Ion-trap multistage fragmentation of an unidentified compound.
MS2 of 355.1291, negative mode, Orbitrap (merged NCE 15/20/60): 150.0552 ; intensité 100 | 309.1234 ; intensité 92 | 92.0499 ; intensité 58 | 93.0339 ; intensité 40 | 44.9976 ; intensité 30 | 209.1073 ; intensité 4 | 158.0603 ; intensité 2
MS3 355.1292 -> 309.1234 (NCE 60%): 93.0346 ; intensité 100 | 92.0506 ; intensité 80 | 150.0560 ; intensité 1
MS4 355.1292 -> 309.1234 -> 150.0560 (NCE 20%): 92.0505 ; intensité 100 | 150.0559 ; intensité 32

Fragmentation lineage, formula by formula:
C19H19N2O5- -(CH2O2)-> C18H17N2O3- -(C10H9NO)-> C8H8NO2-
1. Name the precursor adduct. [M+HCOO]-
2. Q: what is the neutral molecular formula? C18H18N2O3
3. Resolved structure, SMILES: O=C(COc1ccccc1)NC1CC(=O)N(c2ccccc2)C1
